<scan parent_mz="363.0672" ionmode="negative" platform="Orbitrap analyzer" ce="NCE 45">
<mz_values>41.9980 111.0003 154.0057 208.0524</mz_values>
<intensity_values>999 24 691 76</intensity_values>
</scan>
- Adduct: [M-H]-
- Exact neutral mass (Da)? 364.0745
- Which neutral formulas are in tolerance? C18H18Cl2N2O2 (-0.2 ppm), C10H17F4N4O2PS (-0.3 ppm), C13H21Cl2F3N2S (-2.7 ppm), C18H14F2O6 (-3.8 ppm), C10H16ClF3N4O5 (-4.5 ppm); 70 CHNOPSFCl formulas within 5 ppm
- Identify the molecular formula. C18H18Cl2N2O2
- Top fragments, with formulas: 41.9980 CNO-
- Present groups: amide, benzene ring, aryl chloride
- Record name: 3-chloro-N-[4-[(3-chlorobenzoyl)amino]butyl]benzamide
- Structure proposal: O=C(NCCCCNC(=O)c1cccc(Cl)c1)c1cccc(Cl)c1
